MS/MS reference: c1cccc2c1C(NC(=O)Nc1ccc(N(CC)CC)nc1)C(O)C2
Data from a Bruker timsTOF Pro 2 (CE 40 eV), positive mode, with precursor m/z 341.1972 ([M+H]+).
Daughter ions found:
strong (>30%): 164.0823 192.1138
medium (5-30%): 135.0429 136.0512 148.0510 163.0741
weak (<5%): 122.0715 137.0948 162.0668 190.0980
